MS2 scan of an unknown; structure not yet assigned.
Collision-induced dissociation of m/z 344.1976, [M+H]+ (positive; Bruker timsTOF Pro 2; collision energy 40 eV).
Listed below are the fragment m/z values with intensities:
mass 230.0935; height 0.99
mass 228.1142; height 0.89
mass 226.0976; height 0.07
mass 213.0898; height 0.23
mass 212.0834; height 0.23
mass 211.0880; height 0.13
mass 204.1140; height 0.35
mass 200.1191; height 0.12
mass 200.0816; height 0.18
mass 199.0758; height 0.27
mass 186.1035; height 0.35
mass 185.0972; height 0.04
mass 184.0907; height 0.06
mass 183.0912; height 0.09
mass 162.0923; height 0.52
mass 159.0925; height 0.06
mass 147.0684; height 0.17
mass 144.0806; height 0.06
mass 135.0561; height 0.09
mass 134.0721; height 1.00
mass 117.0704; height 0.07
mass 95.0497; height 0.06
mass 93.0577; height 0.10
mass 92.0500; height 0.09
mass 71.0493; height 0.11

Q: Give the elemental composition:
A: C19H25N3O3
Q: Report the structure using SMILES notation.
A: CCOC1CC(Cc2nc(-c3cccc(NC(=O)C(C)C)c3)no2)C1
